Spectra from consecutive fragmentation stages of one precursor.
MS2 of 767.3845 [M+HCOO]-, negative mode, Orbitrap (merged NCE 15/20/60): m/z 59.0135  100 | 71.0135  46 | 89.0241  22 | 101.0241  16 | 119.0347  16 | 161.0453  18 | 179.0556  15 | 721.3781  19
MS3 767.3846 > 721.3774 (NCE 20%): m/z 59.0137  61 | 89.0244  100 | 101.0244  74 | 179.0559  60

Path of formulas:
C39H59O15- -(CH2O2)-> C38H57O13-
{"formula": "C38H58O13", "class": "Triterpenoids", "smiles": "CC(=O)OC1C(O)CC2(C)C(CCC3(C)C2CC=C2C4C5(CCC(COC6OC(CO)C(O)C(O)C6O)(OC5=O)C4(C)O)C(O)CC23C)C1(C)C"}
